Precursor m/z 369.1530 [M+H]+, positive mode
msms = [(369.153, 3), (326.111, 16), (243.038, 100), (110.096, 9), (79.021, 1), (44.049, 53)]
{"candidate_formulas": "C17H19F3N4O2 (-0.8 ppm), C14H20N6O6 (+3.5 ppm), C20H26F2S2 (+3.6 ppm), C18H24O8 (-3.8 ppm); 44 CHNOPSFCl formulas within 5 ppm", "formula": "C17H19F3N4O2", "fragments": "326.111 C15H15F3N3O2+; 243.038 C10H6F3N2O2+; 110.096 C7H12N+; 44.049 C2H6N+", "smiles": "CN1CC=C(CNC(=O)c2ccc3c(c2)[nH]c(=O)n3CC(F)(F)F)CC1", "instrument": "Orbitrap ID-X", "collision_energy": "30% (normalized)"}
